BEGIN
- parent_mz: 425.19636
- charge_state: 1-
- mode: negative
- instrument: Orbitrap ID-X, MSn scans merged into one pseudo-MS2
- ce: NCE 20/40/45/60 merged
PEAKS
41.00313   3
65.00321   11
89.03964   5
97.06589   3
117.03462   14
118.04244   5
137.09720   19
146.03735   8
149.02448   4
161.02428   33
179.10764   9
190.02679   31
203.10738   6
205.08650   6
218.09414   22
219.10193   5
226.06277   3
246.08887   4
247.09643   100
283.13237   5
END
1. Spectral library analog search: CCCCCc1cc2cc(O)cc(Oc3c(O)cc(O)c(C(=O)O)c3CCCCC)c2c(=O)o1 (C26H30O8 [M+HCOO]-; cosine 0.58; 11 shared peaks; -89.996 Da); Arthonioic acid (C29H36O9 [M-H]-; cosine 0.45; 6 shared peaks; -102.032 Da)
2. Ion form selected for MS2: [M-H]-
3. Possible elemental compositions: C19H23FN10O (-0.9 ppm), C25H30O6 (-1.4 ppm), C14H32ClN8O3P (+3.0 ppm), C18H35FN2O4S2 (+3.3 ppm), C23H29F3O4 (+4.3 ppm); 63 CHNOPSFCl formulas within 5 ppm
4. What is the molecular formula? C25H30O6
5. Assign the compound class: Phenylpropanoids and polyketides > Isocoumarins and derivatives
6. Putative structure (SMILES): CCCCCc1cc2cc(O)cc(Oc3c(O)cc(O)cc3CCCCC)c2c(=O)o1
